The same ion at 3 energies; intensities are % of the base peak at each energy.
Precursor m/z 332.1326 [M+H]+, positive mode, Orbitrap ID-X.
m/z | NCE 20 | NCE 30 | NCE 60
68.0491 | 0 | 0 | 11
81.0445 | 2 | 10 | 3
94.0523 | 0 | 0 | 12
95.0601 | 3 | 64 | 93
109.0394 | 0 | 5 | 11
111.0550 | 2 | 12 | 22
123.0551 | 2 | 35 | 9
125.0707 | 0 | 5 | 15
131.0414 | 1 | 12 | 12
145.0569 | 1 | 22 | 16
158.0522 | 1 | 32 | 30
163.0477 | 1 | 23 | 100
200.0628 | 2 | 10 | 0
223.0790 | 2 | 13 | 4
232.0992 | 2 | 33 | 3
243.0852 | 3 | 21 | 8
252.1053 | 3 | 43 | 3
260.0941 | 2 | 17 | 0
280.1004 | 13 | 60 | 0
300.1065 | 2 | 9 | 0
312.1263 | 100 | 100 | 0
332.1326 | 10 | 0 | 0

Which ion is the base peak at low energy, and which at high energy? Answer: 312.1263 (C13H16F2N5O2+) and 163.0477 (C6H6F3N2+), respectively.
{"fragments": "312.1263 C13H16F2N5O2+, 280.1004 C12H12F2N5O+, 260.0941 C12H11FN5O+, 252.1053 C11H12F2N5+, 200.0628 C8H8F2N3O+, 163.0477 C6H6F3N2+, 158.0522 C6H6F2N3+, 145.0569 C6H7F2N2+", "formula": "C13H16F3N5O2", "smiles": "COC(C(=O)NCc1cc(C(F)(F)F)nn1C)c1cnn(C)c1"}
